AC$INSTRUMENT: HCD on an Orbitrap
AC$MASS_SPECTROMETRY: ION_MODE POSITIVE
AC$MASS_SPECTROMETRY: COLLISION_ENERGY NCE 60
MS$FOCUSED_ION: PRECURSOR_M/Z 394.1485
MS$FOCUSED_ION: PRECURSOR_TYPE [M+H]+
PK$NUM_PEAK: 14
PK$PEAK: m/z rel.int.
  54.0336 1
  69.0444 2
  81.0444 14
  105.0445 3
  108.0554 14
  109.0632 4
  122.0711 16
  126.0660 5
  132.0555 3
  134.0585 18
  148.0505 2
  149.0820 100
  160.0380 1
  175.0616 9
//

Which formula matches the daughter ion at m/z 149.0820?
C7H9N4+
Predicted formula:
C18H18F3N5O2
How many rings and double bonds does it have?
11
Which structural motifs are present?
urea; benzene ring; pyrazole; pyrimidine; trifluoromethyl
Can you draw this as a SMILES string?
Cc1cc2nccc(NC(=O)NCc3ccc(COCC(F)(F)F)cc3)n2n1
Proper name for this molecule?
3-{2-methylpyrazolo[1,5-a]pyrimidin-7-yl}-1-({4-[(2,2,2-trifluoroethoxy)methyl]phenyl}methyl)urea
